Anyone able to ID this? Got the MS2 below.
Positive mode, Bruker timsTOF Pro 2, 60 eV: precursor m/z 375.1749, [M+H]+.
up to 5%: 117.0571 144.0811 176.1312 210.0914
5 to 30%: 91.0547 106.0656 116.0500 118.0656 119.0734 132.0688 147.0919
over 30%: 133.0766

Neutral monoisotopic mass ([M+H]+): 375.1749 - 1.0073 = 374.1676 Da
Of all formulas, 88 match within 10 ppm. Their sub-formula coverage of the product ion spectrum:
C20H24ClFN4 +0.7 ppm, 100%
C18H20F2N6O +2.6 ppm, 100%
C20H26N2O3S +3.2 ppm, 100%
C18H23FN6S -3.4 ppm, 100%
C18H28F2N2S2 +3.8 ppm, 100%
Peak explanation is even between C20H26N2O3S and C20H24ClFN4. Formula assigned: C20H26N2O3S (+3.2 ppm, RDBE 9).
Interpreting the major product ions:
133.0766 C8H9N2+, loss of C12H18O3S
132.0688 C8H8N2+, loss of C12H19O3S
119.0734 C8H9N+, loss of C12H18NO3S
118.0656 C8H8N+, loss of C12H19NO3S
116.0500 C8H6N+, loss of C12H21NO3S
106.0656 C7H8N+, loss of C13H19NO3S
91.0547 C7H7+, loss of C13H20N2O3S; benzyl/tropylium
Fragment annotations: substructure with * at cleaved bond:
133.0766 *Nc1cccc2c1CN(*)C2
132.0688 *Nc1cccc2c1CN(*)C2
119.0734 *c1cccc2c1CN(*)C2
118.0656 *c1cccc2c1CN(*)C2
What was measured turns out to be CCCN1Cc2cccc(NS(=O)(=O)c3ccc(OCC)c(C)c3)c2C1, i.e. C20H26N2O3S.
